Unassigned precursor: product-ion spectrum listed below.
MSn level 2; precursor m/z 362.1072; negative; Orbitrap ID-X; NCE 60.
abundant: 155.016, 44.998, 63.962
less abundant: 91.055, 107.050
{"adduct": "[M+HCOO]-", "formula": "C17H19NO3S", "name": "N-phenyl-4-tosylbutanamide", "smiles": "Cc1ccc(S(=O)(=O)CCCC(=O)Nc2ccccc2)cc1"}
